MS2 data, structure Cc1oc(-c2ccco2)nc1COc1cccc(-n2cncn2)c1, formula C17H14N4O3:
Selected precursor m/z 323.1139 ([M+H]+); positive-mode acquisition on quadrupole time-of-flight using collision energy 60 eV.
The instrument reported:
79.043 18
80.051 16
93.034 31
94.030 80
107.050 20
107.063 17
135.056 38
162.067 100
Ion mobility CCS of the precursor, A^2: 172.9
